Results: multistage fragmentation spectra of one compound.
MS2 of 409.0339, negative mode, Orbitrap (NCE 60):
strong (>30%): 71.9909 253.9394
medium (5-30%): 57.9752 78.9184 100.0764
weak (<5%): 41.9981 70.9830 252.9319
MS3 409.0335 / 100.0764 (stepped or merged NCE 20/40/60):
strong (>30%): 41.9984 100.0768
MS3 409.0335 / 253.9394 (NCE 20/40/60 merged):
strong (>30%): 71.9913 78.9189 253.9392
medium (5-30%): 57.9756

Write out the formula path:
C16H18BrN4O2S-, minus C11H8BrN3OS gives C5H10NO-
C16H18BrN4O2S-, minus C8H13NO2 gives C8H5BrN3S-
{"adduct": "[M-H]-", "formula": "C16H19BrN4O2S", "smiles": "CC(C)(C)C(=O)NCCC(=O)Nc1nc(-c2ccc(Br)cn2)cs1"}
